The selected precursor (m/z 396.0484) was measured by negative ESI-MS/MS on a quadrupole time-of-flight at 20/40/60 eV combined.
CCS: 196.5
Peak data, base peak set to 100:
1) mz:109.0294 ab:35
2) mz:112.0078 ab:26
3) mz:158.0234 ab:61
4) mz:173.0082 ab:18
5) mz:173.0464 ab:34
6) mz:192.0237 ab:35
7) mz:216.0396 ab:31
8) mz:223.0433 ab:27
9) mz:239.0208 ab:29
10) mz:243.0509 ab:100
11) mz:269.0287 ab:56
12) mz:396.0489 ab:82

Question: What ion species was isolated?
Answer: [M-H]-
Question: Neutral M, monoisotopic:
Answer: 397.0553
Question: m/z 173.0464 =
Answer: C8H5N4O-
Question: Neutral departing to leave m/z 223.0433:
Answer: C7H5ClFNO
Question: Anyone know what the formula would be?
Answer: C16H11ClF3N5O2
Question: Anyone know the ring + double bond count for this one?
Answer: 12
Question: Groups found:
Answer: amide, methoxy, benzene ring, pyrazole, trifluoromethyl, aryl chloride
Question: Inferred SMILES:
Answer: COc1ccc(-n2ncc(C(=O)Nc3cccc(Cl)c3)c2C(F)(F)F)nn1
Question: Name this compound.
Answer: N-(3-chlorophenyl)-1-(6-methoxypyridazin-3-yl)-5-(trifluoromethyl)-1H-pyrazole-4-carboxamide
